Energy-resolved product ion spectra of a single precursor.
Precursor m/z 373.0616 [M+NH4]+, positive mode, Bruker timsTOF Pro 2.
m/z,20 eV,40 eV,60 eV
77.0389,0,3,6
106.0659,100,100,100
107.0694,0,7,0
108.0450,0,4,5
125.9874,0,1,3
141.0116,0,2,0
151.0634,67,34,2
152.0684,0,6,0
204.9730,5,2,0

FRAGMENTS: 106.0659 C7H8N+
FORMULA: C15H14ClNO5S
NAME: 2-[4-(4-chloro-3-methoxybenzenesulfonamido)phenyl]acetic acid
SMILES: O=C(O)Cc1ccc(NS(=O)(=O)c2ccc(Cl)c(OC)c2)cc1
